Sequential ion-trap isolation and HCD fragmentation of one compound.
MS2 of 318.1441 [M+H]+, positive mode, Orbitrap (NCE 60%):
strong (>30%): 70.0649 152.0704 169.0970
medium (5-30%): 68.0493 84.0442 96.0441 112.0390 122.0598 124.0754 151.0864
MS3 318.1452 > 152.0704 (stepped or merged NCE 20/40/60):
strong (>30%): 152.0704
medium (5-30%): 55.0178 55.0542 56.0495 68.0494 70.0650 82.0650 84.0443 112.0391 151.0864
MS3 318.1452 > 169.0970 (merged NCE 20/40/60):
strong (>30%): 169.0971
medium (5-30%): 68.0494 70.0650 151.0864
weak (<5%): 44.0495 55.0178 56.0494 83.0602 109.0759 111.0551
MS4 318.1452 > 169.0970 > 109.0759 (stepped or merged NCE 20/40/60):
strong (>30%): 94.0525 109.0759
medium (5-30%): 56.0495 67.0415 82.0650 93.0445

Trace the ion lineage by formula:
C16H20N3O4+ -(C8H10N2O2)-> C8H10NO2+
C16H20N3O4+ -(C8H7NO2)-> C8H13N2O2+ -(C2H4O2)-> C6H9N2+
Question: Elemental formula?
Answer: C16H19N3O4
Question: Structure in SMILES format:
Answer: COc1ccc(NC(=O)N2CC(CN3C(=O)CCC3=O)C2)cc1
Question: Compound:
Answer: 3-[(2,5-Dioxopyrrolidin-1-yl)methyl]-N-(4-methoxyphenyl)azetidine-1-carboxamide
